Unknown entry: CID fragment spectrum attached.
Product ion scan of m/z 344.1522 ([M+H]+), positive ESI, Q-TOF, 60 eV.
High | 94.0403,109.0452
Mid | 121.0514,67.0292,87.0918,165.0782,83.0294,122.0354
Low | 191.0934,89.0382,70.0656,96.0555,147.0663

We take [M+H]+, so the intact neutral weighs 344.1522 - 1.0073 = 343.1449 Da.
We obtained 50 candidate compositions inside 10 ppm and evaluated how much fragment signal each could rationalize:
C17H18FN5O2 +1.4 ppm, 100%
C14H19F2N5O3 -2.0 ppm, 100%
C15H23FN3O3P -3.4 ppm, 100%
C12H19ClFN9 +3.9 ppm, 100%
C16H23ClFN3O2 -4.0 ppm, 100%
C17H18FN5O2 and C14H19F2N5O3 explain the fragments about equally well. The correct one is C17H18FN5O2 (+1.4 ppm, RDBE 11).
Main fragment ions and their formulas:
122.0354 C5H4N3O+, loss of C12H15FN2O
121.0514 C5H5N4+, loss of C12H14FNO2
109.0452 C7H6F+, loss of C10H13N5O2; fluorobenzyl
94.0403 C4H4N3+, loss of C13H15FN2O2
87.0918 C4H11N2+, loss of C13H8FN3O2
Conclusion: 1-[4-(3-aminopyrazine-2-carbonyl)piperazin-1-yl]-2-(4-fluorophenyl)ethan-1-one, C17H18FN5O2, Nc1nccnc1C(=O)N1CCN(C(=O)Cc2ccc(F)cc2)CC1.
